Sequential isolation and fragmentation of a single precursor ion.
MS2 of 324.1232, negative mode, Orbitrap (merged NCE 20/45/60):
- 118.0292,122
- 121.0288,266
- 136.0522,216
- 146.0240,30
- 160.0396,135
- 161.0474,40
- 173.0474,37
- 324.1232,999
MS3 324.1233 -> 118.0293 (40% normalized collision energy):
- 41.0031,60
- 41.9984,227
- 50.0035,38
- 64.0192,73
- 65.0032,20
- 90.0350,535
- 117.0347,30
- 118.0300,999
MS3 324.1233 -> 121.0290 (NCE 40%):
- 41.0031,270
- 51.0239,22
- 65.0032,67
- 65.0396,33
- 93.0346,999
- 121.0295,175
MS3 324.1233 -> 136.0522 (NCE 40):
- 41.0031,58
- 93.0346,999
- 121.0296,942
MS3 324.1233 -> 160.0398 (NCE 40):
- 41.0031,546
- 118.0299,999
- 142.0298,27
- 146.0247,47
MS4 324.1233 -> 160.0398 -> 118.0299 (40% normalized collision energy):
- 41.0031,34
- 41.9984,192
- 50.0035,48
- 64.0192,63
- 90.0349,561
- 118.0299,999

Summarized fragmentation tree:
C19H18NO4- -(C12H13NO2)-> C7H5O2-
C19H18NO4- -(C11H10NO2)-> C8H8O2-
C19H18NO4- -(C10H12O2)-> C9H6NO2- -(C2H2O)-> C7H4NO-
Adduct	[M-H]-
Formula	C19H19NO4
Smiles	COc1ccc(CCNc2cc(=O)oc3ccccc23)cc1OC
